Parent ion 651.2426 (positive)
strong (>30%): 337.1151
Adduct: [2M+Na]+
Neutral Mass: 314.1267
Formula: C17H18N2O4
Fragments: 337.1151 C17H18N2NaO4+
Instrument: Bruker timsTOF Pro 2
Collision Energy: stepped 20/40/60 eV
Ccs: 238.2
